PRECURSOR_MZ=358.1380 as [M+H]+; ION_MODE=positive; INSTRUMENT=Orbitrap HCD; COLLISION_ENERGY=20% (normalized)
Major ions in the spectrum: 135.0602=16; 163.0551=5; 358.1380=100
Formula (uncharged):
C19H20FN3OS
Can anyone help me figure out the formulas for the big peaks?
163.0551 C10H8FO+; 135.0602 C9H8F+
Groups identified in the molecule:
amide; benzene ring; pyrrolidine; thiazole; aryl fluoride
Best-matching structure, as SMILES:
O=C(N1CC2CN(c3nccs3)CC2C1)C1(c2ccc(F)cc2)CC1
